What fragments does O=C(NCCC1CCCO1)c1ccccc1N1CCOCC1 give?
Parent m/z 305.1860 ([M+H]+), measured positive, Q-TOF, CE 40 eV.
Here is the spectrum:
Abundant, 30-100%:
132.082 [C9H10N+] 144.082 [C10H10N+] 146.061 [C9H8NO+] 160.077 [C10H10NO+] 190.087 [C11H12NO2+]
Less abundant, 5-30%:
105.034 [C7H5O+] 117.065 172.077 [C11H10NO+]
CCS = 173.3
